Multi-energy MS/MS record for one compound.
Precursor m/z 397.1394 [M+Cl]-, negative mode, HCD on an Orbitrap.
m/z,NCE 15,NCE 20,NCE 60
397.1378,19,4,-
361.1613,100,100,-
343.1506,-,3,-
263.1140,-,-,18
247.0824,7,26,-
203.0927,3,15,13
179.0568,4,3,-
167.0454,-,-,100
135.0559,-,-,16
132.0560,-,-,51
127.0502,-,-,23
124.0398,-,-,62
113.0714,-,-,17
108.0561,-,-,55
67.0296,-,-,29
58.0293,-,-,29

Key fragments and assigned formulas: 361.1613 C16H21N6O4-; 263.1140 C12H15N4O3-; 247.0824 C11H11N4O3-; 203.0927 C10H11N4O-; 135.0559 C7H7N2O-; 113.0714 C5H9N2O-; 108.0561 C5H6N3-; 67.0296 C3H3N2-
Which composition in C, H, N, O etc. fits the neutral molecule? C16H22N6O4
How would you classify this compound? Carboxylic acids and derivatives / Amino acids, peptides, and analogues
What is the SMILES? NC(=O)C1CCCN1C(=O)C(Cc1cnc[nH]1)NC(=O)C1CCC(=O)N1
Which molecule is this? protirelin
